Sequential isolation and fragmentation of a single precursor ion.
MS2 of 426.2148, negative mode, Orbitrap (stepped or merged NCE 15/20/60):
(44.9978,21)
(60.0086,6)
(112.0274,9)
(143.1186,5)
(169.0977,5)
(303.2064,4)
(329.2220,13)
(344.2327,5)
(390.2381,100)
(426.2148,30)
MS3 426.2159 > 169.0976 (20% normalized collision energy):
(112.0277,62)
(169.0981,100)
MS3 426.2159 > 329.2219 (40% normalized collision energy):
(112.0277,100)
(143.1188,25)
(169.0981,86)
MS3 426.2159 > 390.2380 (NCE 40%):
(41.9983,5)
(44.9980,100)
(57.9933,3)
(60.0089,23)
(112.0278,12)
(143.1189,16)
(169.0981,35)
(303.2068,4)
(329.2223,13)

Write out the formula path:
C21H33ClN3O4- -(C13H20ClNO2)-> C8H13N2O2-
C21H33ClN3O4- -(CH4ClNO2)-> C20H29N2O2-
C21H33ClN3O4- -(ClH)-> C21H32N3O4-
{"adduct": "[M+Cl]-", "formula": "C21H33N3O4", "smiles": "CNC(=O)C(NC(=O)C(CCCc1ccccc1)C(C)N(O)C=O)C(C)(C)C"}
